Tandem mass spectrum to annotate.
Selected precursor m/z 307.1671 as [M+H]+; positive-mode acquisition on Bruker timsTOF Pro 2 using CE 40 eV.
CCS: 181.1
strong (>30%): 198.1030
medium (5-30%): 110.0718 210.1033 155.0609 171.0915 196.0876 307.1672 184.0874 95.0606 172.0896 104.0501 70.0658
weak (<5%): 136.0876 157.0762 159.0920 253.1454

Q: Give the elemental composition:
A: C17H18N6
Q: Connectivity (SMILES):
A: CCc1nnc2n1CCN(c1ccnc(-c3ccccc3)n1)C2
